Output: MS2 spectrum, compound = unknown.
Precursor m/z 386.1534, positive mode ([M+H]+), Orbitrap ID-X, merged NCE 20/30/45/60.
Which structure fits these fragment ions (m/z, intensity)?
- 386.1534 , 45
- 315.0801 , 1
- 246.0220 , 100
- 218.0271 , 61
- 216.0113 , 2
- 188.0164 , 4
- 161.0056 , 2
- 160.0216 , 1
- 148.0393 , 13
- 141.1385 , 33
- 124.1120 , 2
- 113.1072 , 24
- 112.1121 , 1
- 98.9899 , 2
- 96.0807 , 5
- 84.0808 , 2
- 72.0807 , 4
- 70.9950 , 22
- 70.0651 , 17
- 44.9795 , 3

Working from [M+H]+: M = 386.1534 - 1.0073 = 385.1461 Da.
Candidate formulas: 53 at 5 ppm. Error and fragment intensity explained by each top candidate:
C11H25FN7O3PS 0.0 ppm, 93%
C14H22F3N3O6 +0.1 ppm, 87%
C20H23N3O3S +0.3 ppm, 100%
C12H19N9O6 +0.8 ppm, 91%
Result: C20H23N3O3S explains the most MS/MS signal at +0.3 ppm, RDBE 11.
Observed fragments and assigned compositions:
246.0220 C12H8NO3S+, loss of C8H16N2
218.0271 C11H8NO2S+, loss of C9H16N2O
141.1385 C8H17N2+, loss of C12H7NO3S
113.1072 C6H13N2+, loss of C14H11NO3S
70.0651 C4H8N+, loss of C16H16N2O3S; pyrrolinium (proline/pyrrolidine immonium)
Spectrum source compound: O=C(Cc1csc(-c2ccc3c(c2)OCO3)n1)N1CCC(N2CCCC2)C1, C20H23N3O3S.
